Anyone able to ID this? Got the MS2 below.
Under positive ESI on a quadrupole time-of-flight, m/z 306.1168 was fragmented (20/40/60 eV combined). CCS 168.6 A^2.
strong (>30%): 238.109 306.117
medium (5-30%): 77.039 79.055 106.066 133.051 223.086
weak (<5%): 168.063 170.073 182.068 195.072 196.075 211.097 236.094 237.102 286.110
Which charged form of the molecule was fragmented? [M+H]+. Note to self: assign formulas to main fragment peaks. 133.051 C6H5N4+, 106.066 C7H8N+. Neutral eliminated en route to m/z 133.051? C8H9F2NO. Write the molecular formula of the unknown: C14H13F2N5O. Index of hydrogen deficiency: 10. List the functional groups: aniline nitrogen; benzene ring; pyrazole; pyrimidine. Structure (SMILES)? Cc1ccc(Nc2ncnc3c2cnn3C)cc1OC(F)F.
